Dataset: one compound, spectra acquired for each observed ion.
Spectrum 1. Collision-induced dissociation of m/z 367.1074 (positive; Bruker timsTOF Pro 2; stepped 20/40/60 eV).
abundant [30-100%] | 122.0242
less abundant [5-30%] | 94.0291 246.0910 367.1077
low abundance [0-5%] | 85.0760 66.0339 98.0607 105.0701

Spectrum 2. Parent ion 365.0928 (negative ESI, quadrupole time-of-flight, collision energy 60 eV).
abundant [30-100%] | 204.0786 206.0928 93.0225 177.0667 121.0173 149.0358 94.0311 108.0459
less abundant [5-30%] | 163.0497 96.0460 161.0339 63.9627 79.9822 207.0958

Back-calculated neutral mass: 366.1001 from 367.1074 as [M+H]+; 366.1001 from 365.0928 as [M-H]-.
Which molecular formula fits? C15H18N4O5S
For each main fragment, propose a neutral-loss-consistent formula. from the [M+H]+ precursor, 246.0910 C9H16N3O3S+; 122.0242 C6H4NO2+; 94.0291 C5H4NO+
Structure, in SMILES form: Cc1noc(C)c1S(=O)(=O)N1CCN(C(=O)c2ccc(O)nc2)CC1
